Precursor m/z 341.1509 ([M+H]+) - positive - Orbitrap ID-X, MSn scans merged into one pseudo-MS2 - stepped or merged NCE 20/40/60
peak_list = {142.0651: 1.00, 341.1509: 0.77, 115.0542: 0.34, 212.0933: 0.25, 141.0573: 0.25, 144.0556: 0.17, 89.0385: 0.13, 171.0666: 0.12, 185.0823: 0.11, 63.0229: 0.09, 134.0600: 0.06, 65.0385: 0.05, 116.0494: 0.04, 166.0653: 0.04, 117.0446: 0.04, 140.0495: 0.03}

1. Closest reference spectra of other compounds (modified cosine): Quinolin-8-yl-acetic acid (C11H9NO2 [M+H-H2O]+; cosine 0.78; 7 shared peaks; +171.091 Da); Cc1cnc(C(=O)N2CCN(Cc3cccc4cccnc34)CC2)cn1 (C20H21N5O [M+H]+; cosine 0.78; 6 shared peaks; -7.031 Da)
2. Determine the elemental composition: C20H16N6
3. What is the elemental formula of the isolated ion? C20H17N6+
4. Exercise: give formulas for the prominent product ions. 212.0933 C11H10N5+, 142.0651 C10H8N+, 141.0573 C10H7N+, 140.0495 C10H6N+, 117.0446 C7H5N2+
5. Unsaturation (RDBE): 16
6. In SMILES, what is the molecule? Cn1cc(-c2ccc3ncc(Cc4ccc5ncccc5c4)n3n2)cn1
7. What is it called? NVP-BVU972
